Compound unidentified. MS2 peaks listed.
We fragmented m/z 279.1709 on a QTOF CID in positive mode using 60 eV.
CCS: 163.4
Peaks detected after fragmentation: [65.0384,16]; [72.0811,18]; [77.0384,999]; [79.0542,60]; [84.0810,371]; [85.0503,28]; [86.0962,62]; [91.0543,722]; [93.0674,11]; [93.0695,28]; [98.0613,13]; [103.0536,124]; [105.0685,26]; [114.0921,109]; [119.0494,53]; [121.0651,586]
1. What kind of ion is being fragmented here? [M+H]+
2. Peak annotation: 121.0651 C8H9O+; 114.0921 C6H12NO+; 103.0536 C8H7+; 91.0543 C7H7+; 86.0962 C5H12N+; 84.0810 C5H10N+; 79.0542 C6H7+; 77.0384 C6H5+
3. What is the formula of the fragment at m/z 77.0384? C6H5+
4. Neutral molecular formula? C15H22N2O3
5. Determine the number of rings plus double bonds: 6
6. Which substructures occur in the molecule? amide, alcohol, tertiary amine, benzene ring, morpholine
7. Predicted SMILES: CCN1CCOC(C(=O)NCc2cccc(CO)c2)C1
